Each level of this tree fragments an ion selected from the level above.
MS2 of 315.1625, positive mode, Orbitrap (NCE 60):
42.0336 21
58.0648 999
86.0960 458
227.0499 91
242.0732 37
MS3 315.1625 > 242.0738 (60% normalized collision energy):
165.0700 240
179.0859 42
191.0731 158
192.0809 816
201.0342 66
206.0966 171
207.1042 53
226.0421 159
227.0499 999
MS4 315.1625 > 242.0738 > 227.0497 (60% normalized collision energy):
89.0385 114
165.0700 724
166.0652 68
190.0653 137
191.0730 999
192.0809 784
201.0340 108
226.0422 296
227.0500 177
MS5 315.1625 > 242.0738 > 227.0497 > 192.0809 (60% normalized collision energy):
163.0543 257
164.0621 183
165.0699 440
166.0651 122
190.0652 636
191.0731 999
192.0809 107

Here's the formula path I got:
C19H24ClN2+ -(C4H11N)-> C15H13ClN+ -(CH3)-> C14H10ClN+ -(Cl)-> C14H10N+
adduct: [M+H]+
formula: C19H23ClN2
name: clomipramine
smiles: C1Cc2ccc(Cl)cc2N(CCCN(C)C)c2ccccc21
